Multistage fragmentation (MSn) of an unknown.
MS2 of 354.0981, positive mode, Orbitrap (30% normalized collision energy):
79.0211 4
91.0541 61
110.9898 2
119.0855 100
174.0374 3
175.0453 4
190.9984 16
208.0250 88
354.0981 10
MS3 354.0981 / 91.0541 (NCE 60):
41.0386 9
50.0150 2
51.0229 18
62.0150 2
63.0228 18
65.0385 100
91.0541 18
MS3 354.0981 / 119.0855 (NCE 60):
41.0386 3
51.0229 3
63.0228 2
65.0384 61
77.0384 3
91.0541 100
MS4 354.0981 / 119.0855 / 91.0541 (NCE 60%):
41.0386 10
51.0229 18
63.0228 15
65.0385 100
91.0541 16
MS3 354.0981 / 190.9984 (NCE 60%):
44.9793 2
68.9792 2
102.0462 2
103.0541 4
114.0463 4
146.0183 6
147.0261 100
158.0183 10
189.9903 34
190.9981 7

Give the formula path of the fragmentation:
C20H20NOS2+, minus C13H13NOS2 gives C7H7+
C20H20NOS2+, minus C11H9NOS2 gives C9H11+, minus C2H4 gives C7H7+
C20H20NOS2+, minus C10H13NO gives C10H7S2+
Adduct: [M+H-H2O]+
Formula: C20H21NO2S2
Smiles: c1cc(C(O)c2ccc(CNC(=O)C(CC)c3ccccc3)s2)cs1
